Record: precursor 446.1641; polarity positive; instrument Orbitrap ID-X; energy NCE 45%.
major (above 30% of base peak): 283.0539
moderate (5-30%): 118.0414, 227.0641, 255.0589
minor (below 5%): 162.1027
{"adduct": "[M+H]+", "neutral_mass": "445.1572", "precursor_ion": "C24H24N5O2S+", "fragments": "283.0539 C15H11N2O2S+, 255.0589 C14H11N2OS+, 227.0641 C13H11N2S+, 118.0414 C8H6O+", "formula": "C24H23N5O2S", "rdbe": "16", "groups": "amide; lactam; aniline nitrogen; thioether; benzene ring; pyridine; piperazine", "smiles": "S1CC(=O)N(Cc2ccc(C(=O)N3CCN(c4ccccn4)CC3)cc2)c2cccnc21", "name": "1-({4-[4-(PYRIDIN-2-YL)PIPERAZINE-1-CARBONYL]PHENYL}METHYL)-1H,2H,3H-PYRIDO[2,3-B][1,4]THIAZIN-2-ONE"}
